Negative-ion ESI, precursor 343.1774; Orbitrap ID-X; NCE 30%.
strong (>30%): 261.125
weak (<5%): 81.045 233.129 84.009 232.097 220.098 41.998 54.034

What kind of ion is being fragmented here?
[M-H]-
Proposed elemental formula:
C18H24N4O3
2D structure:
Cc1cc(C(=O)NCC(O)c2ccnn2C)ccc1N1CCOCC1
